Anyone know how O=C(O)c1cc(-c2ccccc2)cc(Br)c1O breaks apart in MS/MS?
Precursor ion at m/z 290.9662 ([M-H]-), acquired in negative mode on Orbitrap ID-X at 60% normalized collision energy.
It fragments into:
65.003   8; 78.918   100; 139.055   10; 141.034   9; 167.050   23
